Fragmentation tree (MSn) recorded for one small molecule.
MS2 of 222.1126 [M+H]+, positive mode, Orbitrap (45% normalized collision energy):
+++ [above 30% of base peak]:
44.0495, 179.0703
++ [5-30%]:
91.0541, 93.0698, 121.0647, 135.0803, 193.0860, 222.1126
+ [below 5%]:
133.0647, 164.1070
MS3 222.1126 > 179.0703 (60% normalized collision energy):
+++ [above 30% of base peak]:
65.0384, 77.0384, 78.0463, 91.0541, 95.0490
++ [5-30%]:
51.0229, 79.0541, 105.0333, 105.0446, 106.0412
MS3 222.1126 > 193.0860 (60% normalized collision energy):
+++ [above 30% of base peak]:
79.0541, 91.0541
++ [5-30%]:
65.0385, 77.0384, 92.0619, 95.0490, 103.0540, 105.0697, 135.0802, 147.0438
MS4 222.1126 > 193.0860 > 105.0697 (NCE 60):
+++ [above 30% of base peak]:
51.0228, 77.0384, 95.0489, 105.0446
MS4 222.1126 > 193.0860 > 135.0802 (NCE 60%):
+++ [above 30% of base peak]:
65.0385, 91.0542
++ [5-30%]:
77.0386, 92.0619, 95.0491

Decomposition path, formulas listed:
C12H16NO3+ -(C2H5N)-> C10H11O3+
C12H16NO3+ -(CH3N)-> C11H13O3+ -(C3H4O3)-> C8H9+
C12H16NO3+ -(CH3N)-> C11H13O3+ -(C2H2O2)-> C9H11O+
FORMULA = C12H15NO3
CLASS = Organoheterocyclic compounds / Tetrahydroisoquinolines
NP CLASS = Alkaloids > Tyrosine alkaloids > Amarylidaceae alkaloids
NAME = Hydrocotarnine
SMILES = COc1c2c(cc3c1OCO3)CCN(C)C2
REPORTED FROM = Corydalis ophiocarpa, Corydalis ochotensis, among others
